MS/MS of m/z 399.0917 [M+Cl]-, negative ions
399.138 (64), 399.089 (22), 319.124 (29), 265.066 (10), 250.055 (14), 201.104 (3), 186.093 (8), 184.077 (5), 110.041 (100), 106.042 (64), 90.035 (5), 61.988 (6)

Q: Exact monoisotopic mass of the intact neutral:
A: 364.1223
Q: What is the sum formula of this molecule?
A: C21H17FN2O3
Q: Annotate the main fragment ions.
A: 319.124 C20H16FN2O-, 186.093 C12H12NO-, 110.041 C6H5FN-
Q: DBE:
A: 14
Q: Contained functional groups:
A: amide; carbamate; benzene ring; aryl fluoride
Q: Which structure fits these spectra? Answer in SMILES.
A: O=C(NCC1CN(c2ccc(F)cc2)C(=O)O1)c1cccc2ccccc12
Q: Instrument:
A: Orbitrap ID-X, MSn scans merged into one pseudo-MS2
Q: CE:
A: NCE 15/20/40/60 merged
